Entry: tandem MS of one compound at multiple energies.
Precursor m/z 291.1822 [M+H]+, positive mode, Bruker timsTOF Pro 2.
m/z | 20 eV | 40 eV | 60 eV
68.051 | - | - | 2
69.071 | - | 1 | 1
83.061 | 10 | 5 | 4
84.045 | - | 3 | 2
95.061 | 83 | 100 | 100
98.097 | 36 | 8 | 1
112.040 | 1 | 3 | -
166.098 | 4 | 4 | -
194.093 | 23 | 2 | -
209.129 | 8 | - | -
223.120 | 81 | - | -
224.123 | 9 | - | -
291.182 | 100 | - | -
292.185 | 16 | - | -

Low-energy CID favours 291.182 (C15H23N4O2+), whereas high-energy CID favours 95.061 (C5H7N2+).
- Propose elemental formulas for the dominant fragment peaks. 223.120 C10H15N4O2+; 194.093 C9H12N3O2+; 98.097 C6H12N+; 95.061 C5H7N2+; 83.061 C4H7N2+
- Top-ranked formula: C15H22N4O2
- Putative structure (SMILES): Cn1nccc1CNC(=O)C1CC(=O)N(C2CCCC2)C1
